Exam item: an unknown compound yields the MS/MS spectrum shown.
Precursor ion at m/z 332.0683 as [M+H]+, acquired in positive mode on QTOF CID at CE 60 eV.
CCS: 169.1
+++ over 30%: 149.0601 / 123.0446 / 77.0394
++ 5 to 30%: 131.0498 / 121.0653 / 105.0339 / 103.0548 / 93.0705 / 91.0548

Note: [M+H]+ assumed; M = 332.0683 - 1.0073 = 331.0610 Da.
Within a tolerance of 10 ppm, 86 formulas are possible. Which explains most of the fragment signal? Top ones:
C16H14NO5P +0.2 ppm, 100%
C17H14ClNO4 -0.3 ppm, 100%
C12H11F2N3O6 -1.7 ppm, 100%
C13H12F3N3O2S +2.4 ppm, 100%
C18H10ClN5 -4.4 ppm, 100%
Equal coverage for C13H12F3N3O2S and C18H10ClN5 in the MS/MS; the formula we report is C13H12F3N3O2S (+2.4 ppm, RDBE 8).
Fragment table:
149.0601 C9H9O2+, loss of C4H4F3N3S
123.0446 C7H7O2+, loss of C6H6F3N3S
121.0653 C8H9O+, loss of C5H4F3N3OS
105.0339 C7H5O+, loss of C6H8F3N3OS
91.0548 C7H7+, loss of C6H6F3N3O2S; benzyl/tropylium
Best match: N-[(2,3-dihydro-1,4-benzodioxin-6-yl)methyl]-5-(2,2,2-trifluoroethyl)-1,3,4-thiadiazol-2-amine (C13H12F3N3O2S), SMILES FC(F)(F)Cc1nnc(NCc2ccc3c(c2)OCCO3)s1
